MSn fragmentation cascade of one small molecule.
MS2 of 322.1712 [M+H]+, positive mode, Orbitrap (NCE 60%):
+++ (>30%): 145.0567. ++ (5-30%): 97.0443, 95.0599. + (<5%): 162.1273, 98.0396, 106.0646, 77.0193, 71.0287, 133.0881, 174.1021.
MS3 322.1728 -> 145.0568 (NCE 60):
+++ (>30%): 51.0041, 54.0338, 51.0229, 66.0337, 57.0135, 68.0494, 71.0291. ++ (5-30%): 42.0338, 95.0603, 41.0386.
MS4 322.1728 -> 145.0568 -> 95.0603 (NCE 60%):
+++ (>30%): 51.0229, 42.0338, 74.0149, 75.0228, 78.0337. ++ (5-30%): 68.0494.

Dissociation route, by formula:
C17H22F2N3O+ -(C11H15NO)-> C6H7F2N2+ -(CF2)-> C5H7N2+
Formula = C17H21F2N3O
Smiles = CCC(C)c1ccc(NC(=O)Cn2nc(C(F)F)cc2C)cc1
